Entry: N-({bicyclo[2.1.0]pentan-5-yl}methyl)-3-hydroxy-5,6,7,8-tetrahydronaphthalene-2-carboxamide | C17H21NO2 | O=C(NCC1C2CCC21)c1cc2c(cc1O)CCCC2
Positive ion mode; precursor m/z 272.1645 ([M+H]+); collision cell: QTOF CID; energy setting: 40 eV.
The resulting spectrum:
strong (>30%): 175.0761
medium (5-30%): 81.0699 91.0543
weak (<5%): 79.0542 98.0966 107.0495 119.0861 147.0807
